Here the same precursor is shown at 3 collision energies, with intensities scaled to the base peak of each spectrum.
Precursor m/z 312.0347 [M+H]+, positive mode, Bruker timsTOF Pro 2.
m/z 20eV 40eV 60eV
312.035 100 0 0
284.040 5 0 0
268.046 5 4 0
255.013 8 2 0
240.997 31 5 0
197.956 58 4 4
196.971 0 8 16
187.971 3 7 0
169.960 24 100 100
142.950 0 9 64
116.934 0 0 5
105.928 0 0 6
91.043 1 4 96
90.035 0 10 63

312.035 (C12H15BrN3O2+) dominates at low energy and 169.960 (C6H5BrN+) at high energy.
- Elemental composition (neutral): C12H14BrN3O2
- Structure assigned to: 4-(3-bromo-6-methylpyridine-2-carbonyl)-1-methylpiperazin-2-one
- Structure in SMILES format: C1(=O)CN(C(=O)c2nc(C)ccc2Br)CCN1C
